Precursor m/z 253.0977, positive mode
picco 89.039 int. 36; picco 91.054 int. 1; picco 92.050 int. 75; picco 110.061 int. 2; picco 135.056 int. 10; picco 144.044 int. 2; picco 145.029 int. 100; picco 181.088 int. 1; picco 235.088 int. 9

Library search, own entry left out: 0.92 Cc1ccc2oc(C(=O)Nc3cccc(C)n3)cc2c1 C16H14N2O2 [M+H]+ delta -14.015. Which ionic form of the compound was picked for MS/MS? [M+H]+. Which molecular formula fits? C15H12N2O2. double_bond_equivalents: 11. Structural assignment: Cc1ccc(NC(=O)c2cc3ccccc3o2)nc1. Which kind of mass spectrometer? Bruker timsTOF Pro 2. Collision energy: 40 eV. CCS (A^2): 155.9.
